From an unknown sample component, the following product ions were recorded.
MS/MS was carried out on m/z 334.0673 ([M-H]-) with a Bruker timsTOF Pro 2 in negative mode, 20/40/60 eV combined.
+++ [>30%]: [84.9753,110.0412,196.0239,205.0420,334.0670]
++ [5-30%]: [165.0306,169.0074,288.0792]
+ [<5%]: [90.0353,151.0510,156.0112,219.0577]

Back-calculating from [M-H]-, 334.0673 + 1.0073 yields a neutral mass of 335.0746 Da.
Elemental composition C15H14FN3O3S (+1.7 ppm, RDBE 10), picked from 89 formulas within 10 ppm.
Interpretation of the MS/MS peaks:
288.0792 C14H11FN3O3-, loss of CH2S
205.0420 C10H6FN2O2-, loss of C5H7NOS
196.0239 C9H7FNOS-, loss of C6H6N2O2
169.0074 C6H5N2O2S-, loss of C9H8FNO
165.0306 C7H5N2O3-, loss of C8H8FNS
151.0510 C7H7N2O2-, loss of C8H6FNOS
110.0412 C6H5FN-, loss of C9H8N2O3S
84.9753 C3HOS-, loss of C12H12FN3O2
The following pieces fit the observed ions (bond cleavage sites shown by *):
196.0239 *SCC(*)C(=O)Nc1cccc(F)c1
169.0074 *SCN(*)C(=O)c1cc(C)no1
110.0412 *Nc1cccc(F)c1
Match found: C15H14FN3O3S / Cc1cc(C(=O)N2CSCC2C(=O)Nc2cccc(F)c2)on1
